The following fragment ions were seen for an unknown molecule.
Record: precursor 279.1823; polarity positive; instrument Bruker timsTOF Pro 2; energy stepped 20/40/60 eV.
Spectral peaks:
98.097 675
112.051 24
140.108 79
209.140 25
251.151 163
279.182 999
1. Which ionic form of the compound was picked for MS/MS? [M+H]+
2. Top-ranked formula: C14H22N4O2
3. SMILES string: CCOc1cc(NCC2CCN(C(C)=O)CC2)ncn1
